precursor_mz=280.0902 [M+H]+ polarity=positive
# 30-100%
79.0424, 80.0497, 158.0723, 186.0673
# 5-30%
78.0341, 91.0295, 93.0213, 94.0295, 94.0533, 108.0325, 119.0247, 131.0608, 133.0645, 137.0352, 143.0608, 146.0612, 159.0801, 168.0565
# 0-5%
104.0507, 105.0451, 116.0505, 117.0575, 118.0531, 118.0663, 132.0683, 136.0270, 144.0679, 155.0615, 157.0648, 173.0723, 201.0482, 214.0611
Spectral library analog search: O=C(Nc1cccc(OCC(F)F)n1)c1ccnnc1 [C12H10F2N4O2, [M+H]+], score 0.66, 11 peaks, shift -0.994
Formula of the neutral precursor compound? C13H11F2N3O2
Calculated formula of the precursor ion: C13H12F2N3O2+
What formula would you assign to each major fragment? 137.0352 C6H5N2O2+, 93.0213 C5H3NO+, 91.0295 C5H3N2+, 80.0497 C5H6N+, 78.0341 C5H4N+
Which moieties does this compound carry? amide; pyridine
Putative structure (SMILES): O=C(Nc1cccc(OCC(F)F)n1)c1ccncc1
Instrument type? Bruker timsTOF Pro 2
Which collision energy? 60 eV
